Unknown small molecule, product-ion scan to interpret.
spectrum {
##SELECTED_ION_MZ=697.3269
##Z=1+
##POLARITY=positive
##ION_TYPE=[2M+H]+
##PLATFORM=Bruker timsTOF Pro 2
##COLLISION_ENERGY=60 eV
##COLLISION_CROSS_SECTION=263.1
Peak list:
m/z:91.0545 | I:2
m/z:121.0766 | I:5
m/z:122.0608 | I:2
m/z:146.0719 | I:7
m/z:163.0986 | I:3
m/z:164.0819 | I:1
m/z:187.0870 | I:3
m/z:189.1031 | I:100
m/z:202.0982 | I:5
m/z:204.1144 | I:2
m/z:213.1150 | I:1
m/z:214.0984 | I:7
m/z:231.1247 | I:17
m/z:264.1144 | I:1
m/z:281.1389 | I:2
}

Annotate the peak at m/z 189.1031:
C11H13N2O+
Substructure-indicative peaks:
91.0545 = benzyl/tropylium
Molecular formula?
C20H20N4O2
Which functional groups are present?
amide; aniline nitrogen; benzene ring
Propose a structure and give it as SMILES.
n1c(CNc2ccc(NC(=O)C3CC3)cc2)noc1Cc1ccccc1
